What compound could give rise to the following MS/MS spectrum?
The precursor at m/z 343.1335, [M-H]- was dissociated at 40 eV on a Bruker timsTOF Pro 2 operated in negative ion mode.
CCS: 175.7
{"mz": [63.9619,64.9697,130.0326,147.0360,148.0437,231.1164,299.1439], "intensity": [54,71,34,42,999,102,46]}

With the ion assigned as [M-H]-, the free molecule has mass 343.1335 + 1.0073 = 344.1408.
The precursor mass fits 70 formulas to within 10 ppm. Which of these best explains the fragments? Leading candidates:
C15H24N2O5S +0.5 ppm, 100%
C13H26F2N2O2S2 +1.2 ppm, 97%
C10H25ClN6O3S +3.0 ppm, 100%
Coverage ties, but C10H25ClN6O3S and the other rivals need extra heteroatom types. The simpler C15H24N2O5S is right (+0.5 ppm; RDBE 5).
Explained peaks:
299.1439 C14H23N2O3S-, loss of carbon dioxide (CO2)
231.1164 C10H19N2O2S-, loss of C5H4O3
148.0437 C5H10NO2S-, loss of C10H13NO3
147.0360 C5H9NO2S-, loss of C10H14NO3
130.0326 C5H8NOS-, loss of C10H15NO4
64.9697 HO2S-, loss of C15H22N2O3
63.9619 O2S-, loss of C15H23N2O3
Match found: C15H24N2O5S / O=C(O)C1(C(=O)N2CCCC(S(=O)(=O)NC3CCCC3)C2)CC1
